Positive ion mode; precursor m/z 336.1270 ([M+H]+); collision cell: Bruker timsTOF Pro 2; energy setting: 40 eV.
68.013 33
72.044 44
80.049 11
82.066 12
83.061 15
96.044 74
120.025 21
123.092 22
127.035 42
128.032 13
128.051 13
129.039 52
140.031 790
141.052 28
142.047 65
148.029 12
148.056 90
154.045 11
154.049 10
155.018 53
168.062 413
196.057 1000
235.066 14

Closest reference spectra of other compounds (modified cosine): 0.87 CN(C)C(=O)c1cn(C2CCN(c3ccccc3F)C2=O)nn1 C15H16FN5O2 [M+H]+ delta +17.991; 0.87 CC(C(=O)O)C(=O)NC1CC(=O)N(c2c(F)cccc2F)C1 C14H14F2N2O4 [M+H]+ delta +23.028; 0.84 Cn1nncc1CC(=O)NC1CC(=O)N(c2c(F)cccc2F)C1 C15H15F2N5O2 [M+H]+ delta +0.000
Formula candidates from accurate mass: C15H15F2N5O2 (+1.0 ppm), C12H19ClF5N3 (+2.9 ppm), C10H21F3N3O4P (-7.3 ppm), C17H18FNO5 (+8.4 ppm); 61 CHNOPSFCl formulas within 10 ppm
What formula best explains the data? C15H15F2N5O2
Propose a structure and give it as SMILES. Fc1cccc(F)c1N1CCC(n2cc(C(=O)N(C)C)nn2)C1=O
